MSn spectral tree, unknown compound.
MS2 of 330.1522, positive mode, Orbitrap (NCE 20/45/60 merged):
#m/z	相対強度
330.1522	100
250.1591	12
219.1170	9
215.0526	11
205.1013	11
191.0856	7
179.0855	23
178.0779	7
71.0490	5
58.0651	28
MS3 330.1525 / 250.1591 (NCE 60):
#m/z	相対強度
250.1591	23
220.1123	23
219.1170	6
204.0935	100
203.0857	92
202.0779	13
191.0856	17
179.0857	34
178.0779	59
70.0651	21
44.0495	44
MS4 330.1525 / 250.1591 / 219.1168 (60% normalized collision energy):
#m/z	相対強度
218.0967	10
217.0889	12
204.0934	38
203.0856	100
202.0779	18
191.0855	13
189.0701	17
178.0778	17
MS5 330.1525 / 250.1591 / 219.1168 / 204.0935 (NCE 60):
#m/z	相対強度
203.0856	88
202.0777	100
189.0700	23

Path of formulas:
C19H24NO2S+, minus CH4O2S gives C18H20N+, minus CH5N gives C17H15+, minus CH3 gives C16H12+
adduct: [M+H]+
formula: C19H23NO2S
smiles: CN(C)CCCC1c2ccccc2-c2ccccc2CS1(=O)=O
